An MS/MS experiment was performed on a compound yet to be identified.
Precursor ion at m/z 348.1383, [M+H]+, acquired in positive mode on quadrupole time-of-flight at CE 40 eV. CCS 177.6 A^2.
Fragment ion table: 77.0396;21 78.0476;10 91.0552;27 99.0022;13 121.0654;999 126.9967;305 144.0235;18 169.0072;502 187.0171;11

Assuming [M+H]+, subtracting the adduct gives 348.1383 - 1.0073 = 347.1310 Da for the neutral.
Of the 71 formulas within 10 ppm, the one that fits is C17H21N3O3S (+1.9 ppm, RDBE 9).
Fragment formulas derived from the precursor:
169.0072 C6H5N2O2S+, loss of C11H17NO
126.9967 C4H3N2OS+, loss of C13H19NO2
121.0654 C8H9O+, loss of C9H13N3O2S; methoxybenzyl
These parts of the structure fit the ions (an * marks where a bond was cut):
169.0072 *C(=O)c1csc(NC(C)=O)n1
121.0654 *Cc1ccc(OC)cc1
Record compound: 2-acetamido-N-[4-(4-methoxyphenyl)butan-2-yl]-1,3-thiazole-4-carboxamide [C17H21N3O3S] COc1ccc(CCC(C)NC(=O)c2csc(NC(C)=O)n2)cc1
